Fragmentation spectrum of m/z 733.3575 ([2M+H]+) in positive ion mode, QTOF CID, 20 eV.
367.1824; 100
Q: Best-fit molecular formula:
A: C19H24F2N2O3
